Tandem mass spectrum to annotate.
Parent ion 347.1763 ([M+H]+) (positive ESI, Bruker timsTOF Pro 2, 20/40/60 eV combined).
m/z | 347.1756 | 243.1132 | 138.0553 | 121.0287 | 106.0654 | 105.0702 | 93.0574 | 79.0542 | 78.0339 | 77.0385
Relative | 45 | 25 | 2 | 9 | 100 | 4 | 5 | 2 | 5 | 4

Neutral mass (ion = [M+H]+): 347.1763 - 1.0073 = 346.1690 Da.
How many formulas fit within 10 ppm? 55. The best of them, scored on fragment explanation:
C19H23FN2O3 -0.7 ppm, 100%
C22H22N2O2 +2.6 ppm, 100%
C12H20F2N8O2 +3.7 ppm, 100%
C19H26N2O2S -7.2 ppm, 100%
Tied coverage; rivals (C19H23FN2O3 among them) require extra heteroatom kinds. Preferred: C22H22N2O2, +2.6 ppm, RDBE 13.
Fragment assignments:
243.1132 C14H15N2O2+, loss of C8H8
121.0287 C7H5O2+, loss of C15H18N2
106.0654 C7H8N+, loss of C15H15NO2
93.0574 C6H7N+, loss of C16H16NO2
78.0339 C5H4N+, loss of C17H19NO2
Cleavage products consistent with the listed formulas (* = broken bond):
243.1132 *Oc1ccc(C(=O)NCCc2cccnc2)cc1
121.0287 *Oc1ccc(C(*)=O)cc1
106.0654 *CCc1cccnc1
93.0574 *Cc1cccnc1
So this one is 4-(1-phenylethoxy)-N-[2-(pyridin-3-yl)ethyl]benzamide, C22H22N2O2, with SMILES CC(Oc1ccc(C(=O)NCCc2cccnc2)cc1)c1ccccc1.
